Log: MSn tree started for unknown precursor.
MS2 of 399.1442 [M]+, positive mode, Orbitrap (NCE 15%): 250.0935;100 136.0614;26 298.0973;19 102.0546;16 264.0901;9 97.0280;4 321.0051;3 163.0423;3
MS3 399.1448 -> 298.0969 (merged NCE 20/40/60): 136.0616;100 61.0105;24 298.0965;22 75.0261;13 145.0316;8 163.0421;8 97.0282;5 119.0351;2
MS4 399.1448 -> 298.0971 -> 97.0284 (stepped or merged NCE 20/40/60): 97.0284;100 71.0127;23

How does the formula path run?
C15H23N6O5S+ -(C4H7NO2)-> C11H16N5O3S+ -(C6H11N5OS)-> C5H5O2+
1. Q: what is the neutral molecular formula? C15H23N6O5S+
2. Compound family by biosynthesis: Carbohydrates; Nucleosides; Purine nucleos(t)ides
3. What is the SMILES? C[S+](CCC(N)C(=O)O)CC1OC(n2cnc3c(N)ncnc32)C(O)C1O
4. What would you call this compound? S-adenosyl-L-methionine
